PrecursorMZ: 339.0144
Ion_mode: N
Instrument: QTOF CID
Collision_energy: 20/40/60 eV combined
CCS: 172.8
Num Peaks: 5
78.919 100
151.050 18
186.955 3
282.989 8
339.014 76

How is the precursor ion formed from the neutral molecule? [M-H]-
Neutral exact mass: 340.0223
So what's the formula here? C14H14BrFN2O2
Propose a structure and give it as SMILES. CCc1nc(CNC(=O)c2cc(F)cc(Br)c2C)co1
